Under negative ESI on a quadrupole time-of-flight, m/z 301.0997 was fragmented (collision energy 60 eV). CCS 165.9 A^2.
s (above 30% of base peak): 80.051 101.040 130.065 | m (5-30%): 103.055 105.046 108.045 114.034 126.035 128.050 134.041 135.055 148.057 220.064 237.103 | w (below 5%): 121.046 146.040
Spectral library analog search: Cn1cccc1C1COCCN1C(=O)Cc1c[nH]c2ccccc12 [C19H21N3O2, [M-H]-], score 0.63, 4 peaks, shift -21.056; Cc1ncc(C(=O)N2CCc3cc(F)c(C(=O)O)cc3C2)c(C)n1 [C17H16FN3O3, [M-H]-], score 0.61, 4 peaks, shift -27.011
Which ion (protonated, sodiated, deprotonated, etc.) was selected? [M-H]-
Which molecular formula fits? C16H15FN2O3
Structure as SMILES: Cc1[nH]ccc1C(=O)N1CCc2cc(F)c(C(=O)O)cc2C1
Known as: 6-fluoro-2-(2-methyl-1H-pyrrole-3-carbonyl)-1,2,3,4-tetrahydroisoquinoline-7-carboxylic acid
